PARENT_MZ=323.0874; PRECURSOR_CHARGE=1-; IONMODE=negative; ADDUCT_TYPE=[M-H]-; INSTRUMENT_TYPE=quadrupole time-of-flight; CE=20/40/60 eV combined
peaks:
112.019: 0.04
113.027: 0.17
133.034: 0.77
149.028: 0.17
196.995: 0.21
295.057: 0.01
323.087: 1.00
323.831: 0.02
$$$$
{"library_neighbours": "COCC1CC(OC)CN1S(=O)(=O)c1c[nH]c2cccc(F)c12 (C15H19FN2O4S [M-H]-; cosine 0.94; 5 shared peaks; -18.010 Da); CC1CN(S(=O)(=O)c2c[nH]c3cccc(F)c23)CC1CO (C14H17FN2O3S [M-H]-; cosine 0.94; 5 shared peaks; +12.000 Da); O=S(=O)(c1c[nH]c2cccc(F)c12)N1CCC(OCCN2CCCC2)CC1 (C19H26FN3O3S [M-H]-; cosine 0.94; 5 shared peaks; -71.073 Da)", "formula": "C15H17FN2O3S", "smiles": "O=S(=O)(c1c[nH]c2cccc(F)c12)N1CCOCC12CCC2"}
